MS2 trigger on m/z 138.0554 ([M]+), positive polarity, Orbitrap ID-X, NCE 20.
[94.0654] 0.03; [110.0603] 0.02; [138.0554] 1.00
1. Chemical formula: C7H8NO2+
2. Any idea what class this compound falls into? Pyridines and derivatives / Pyridinecarboxylic acids and derivatives
3. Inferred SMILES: C[n+]1cccc(C(=O)O)c1
4. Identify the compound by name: Trigonelline
5. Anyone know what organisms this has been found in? Coffea arabica, Schumanniophyton magnificum, Pisum sativum, among others
